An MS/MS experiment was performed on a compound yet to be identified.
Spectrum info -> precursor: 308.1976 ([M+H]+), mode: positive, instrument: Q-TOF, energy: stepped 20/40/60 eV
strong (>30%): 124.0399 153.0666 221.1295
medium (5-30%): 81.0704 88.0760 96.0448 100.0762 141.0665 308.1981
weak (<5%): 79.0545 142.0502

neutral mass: 307.1896
precursor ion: C16H26N3O3+
fragments: 221.1295 C12H17N2O2+; 153.0666 C7H9N2O2+; 124.0399 C6H6NO2+
neutral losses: C4H9NO (morpholine) to 221.1295
diagnostic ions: 100.0762 = methylene-morpholinium
formula: C16H25N3O3
rdbe: 6
groups: amide; tertiary amine; piperidine; morpholine
smiles: CCc1nc(C(=O)N2CCC(C)(N3CCOCC3)CC2)co1
